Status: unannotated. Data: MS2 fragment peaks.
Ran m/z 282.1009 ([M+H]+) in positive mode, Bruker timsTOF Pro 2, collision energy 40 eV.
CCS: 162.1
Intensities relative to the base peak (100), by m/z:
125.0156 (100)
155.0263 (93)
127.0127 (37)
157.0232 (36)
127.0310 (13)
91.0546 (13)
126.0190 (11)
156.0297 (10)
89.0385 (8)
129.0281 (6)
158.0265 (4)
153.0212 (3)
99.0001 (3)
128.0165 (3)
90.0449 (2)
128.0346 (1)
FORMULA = C13H16ClN3O2
SMILES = N(C)(Cc1nnc(C)o1)Cc1cc(Cl)ccc1OC
